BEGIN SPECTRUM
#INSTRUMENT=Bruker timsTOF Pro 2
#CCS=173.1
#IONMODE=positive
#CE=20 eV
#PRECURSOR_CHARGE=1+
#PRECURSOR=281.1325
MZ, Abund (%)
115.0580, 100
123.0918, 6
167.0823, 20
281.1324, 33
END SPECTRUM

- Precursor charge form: [M+H]+
- Exact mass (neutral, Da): 280.1245
- Formula, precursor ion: C14H21N2O2S+
- Which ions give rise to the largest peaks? 167.0823 C8H11N2O2+, 123.0918 C7H11N2+, 115.0580 C6H11S+
- Which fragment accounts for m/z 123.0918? C7H11N2+
- The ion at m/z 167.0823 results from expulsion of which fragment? C6H10S
- What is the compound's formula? C14H20N2O2S
- How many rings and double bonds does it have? 6
- Which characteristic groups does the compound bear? ester; aniline nitrogen; thioether; pyridine
- Structure, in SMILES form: CN(C)c1cc(C(=O)OCC2CCSCC2)ccn1
- Which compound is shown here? (thian-4-yl)methyl 2-(dimethylamino)pyridine-4-carboxylate
